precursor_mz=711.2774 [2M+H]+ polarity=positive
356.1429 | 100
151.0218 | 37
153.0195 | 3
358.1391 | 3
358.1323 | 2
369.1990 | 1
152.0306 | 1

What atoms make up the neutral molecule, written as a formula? C19H21N3O2S. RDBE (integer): 11. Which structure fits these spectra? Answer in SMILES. CSc1ccc(C(=O)N2CCCN(C(=O)c3ccncc3)CC2)cc1. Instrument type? Bruker timsTOF Pro 2. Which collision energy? stepped 20/40/60 eV. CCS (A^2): 262.9.
